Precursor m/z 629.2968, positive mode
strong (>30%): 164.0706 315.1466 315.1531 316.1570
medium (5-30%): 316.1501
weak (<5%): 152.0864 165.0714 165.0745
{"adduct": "[2M+H]+", "neutral_mass": "314.1442", "formula": "C15H20F2N2O3", "fragments": "164.0706 C9H10NO2+", "smiles": "CCc1nc(O)c(C(=O)N2CCC(O)(C(F)F)CC2)cc1C", "instrument": "Bruker timsTOF Pro 2", "collision_energy": "40 eV", "ccs": "245.4"}
